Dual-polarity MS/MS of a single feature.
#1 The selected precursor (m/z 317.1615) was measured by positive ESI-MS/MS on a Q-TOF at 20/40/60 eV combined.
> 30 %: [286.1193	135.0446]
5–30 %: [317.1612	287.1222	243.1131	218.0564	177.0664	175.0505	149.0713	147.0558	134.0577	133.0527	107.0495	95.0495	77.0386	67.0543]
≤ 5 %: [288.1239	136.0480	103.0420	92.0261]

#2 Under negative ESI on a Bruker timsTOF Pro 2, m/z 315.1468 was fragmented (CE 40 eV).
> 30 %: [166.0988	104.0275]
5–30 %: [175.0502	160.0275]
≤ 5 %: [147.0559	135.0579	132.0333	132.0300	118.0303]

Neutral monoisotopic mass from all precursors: 316.1542 from 317.1615 as [M+H]+, 316.1541 from 315.1468 as [M-H]-.
Q: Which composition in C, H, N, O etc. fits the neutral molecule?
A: C16H20N4O3
Q: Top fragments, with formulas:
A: from the [M+H]+ precursor, 286.1193 C15H16N3O3+; 243.1131 C14H15N2O2+; 147.0558 C8H7N2O+; 133.0527 C6H5N4+; 77.0386 C6H5+
Q: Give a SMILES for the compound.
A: CNC(=O)C1CCCC1Nc1nnc(-c2ccc(OC)cc2)o1
